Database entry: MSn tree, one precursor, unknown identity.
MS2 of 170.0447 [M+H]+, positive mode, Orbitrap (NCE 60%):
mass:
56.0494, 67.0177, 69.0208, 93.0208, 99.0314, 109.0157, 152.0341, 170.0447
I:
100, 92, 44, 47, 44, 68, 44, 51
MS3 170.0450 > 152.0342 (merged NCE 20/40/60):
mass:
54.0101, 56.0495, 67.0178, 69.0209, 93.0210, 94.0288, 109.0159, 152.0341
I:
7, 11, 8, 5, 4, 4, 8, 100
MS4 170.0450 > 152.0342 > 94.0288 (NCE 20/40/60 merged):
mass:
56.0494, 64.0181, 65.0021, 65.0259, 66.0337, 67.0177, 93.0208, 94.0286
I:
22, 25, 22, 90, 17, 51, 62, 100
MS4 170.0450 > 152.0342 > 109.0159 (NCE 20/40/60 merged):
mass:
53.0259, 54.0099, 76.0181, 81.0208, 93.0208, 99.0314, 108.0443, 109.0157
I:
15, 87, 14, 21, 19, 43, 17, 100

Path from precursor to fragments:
C7H8NO4+ -(H2O)-> C7H6NO3+ -(C2H2O2)-> C5H4NO+
C7H8NO4+ -(H2O)-> C7H6NO3+ -(C2H3O)-> C5H3NO2+
Formula	C7H7NO4
Smiles	COc1cc[nH]c(=O)c1C(=O)O
